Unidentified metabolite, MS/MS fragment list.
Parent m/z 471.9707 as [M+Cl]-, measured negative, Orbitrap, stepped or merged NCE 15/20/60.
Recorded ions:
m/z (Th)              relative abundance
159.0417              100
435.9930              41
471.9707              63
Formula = C15H15BrF3N3O2S
Groups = sulfonamide, benzene ring, pyrazole, trifluoromethyl, aryl bromide
Smiles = O=S(=O)(Cc1ccc(C(F)(F)F)cc1)N1CC(Cn2cc(Br)cn2)C1
